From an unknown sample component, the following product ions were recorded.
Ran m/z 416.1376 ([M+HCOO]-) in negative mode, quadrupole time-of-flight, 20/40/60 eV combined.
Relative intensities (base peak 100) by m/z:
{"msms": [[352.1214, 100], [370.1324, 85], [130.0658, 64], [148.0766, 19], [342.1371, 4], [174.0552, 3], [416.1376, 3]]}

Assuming [M+HCOO]-, subtracting the adduct gives 416.1376 - 44.9982 = 371.1394 Da for the neutral.
Elemental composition C20H22ClN3O2 (-1.8 ppm, RDBE 11), picked from 78 formulas within 10 ppm.
Major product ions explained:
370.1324 C20H21ClN3O2-, loss of formic acid from the adduct (CH2O2)
352.1214 C20H19ClN3O-, loss of CH4O3
342.1371 C19H21ClN3O-, loss of C2H2O3
148.0766 C9H10NO-, loss of C12H13ClN2O3
130.0658 C9H8N-, loss of C12H15ClN2O4
The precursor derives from 1-[1-(3-chlorophenyl)pyrrolidin-3-yl]-3-[(1R,2S)-2-hydroxy-2,3-dihydro-1H-inden-1-yl]urea (C20H22ClN3O2), SMILES O=C(NC1CCN(c2cccc(Cl)c2)C1)NC1c2ccccc2CC1O.
